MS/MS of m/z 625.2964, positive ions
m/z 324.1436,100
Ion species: [2M+Na]+
Suggest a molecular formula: C15H19N5O2
Instrument: Bruker timsTOF Pro 2
Energy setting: 20 eV
Collision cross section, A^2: 260.1
